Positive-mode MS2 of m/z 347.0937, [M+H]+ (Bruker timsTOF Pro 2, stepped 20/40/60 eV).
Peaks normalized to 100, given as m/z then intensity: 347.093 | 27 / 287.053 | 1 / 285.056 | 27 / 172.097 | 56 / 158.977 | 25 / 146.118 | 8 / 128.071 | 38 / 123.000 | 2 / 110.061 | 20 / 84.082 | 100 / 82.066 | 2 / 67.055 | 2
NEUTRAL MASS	346.0851
PRECURSOR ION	C15H21Cl2N2O3+
FRAGMENTS	285.056 C13H15Cl2N2O+; 172.097 C8H14NO3+; 158.977 C7H5Cl2+; 146.118 C7H16NO2+; 128.071 C6H10NO2+; 110.061 C6H8NO+; 84.082 C5H10N+
DIAGNOSTIC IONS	84.082 = tetrahydropyridinium (piperidine type)
FORMULA	C15H20Cl2N2O3
RDBE	6
GROUPS	alcohol; urea; benzene ring; piperidine; aryl chloride
SMILES	O=C(NCc1ccc(Cl)c(Cl)c1)N1CCCC(OCCO)C1
